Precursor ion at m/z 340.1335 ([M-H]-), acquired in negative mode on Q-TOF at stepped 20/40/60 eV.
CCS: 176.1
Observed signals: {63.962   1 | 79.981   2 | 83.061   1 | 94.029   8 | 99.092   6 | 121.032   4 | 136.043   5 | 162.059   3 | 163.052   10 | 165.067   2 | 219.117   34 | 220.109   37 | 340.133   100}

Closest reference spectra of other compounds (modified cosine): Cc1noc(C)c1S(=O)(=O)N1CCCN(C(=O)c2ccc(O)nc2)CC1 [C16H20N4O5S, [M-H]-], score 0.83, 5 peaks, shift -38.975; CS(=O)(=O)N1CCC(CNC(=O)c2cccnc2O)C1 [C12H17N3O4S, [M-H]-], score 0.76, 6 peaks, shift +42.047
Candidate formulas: C15H23N3O4S (-0.4 ppm), C19H15N7 (+5.5 ppm), C11H22F2N5O3P (-6.0 ppm), C13H20FN7OS (-7.7 ppm), C10H21ClFN7O3 (+8.6 ppm); 54 CHNOPSFCl formulas within 10 ppm
Formula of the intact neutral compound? C15H23N3O4S
Annotated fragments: 220.109 C11H14N3O2-, 219.117 C9H19N2O2S-, 163.052 C8H7N2O2-
Substructures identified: amide; sulfonamide; pyridine
Propose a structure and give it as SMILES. CCCCS(=O)(=O)N1CCCN(C(=O)c2cccnc2O)CC1
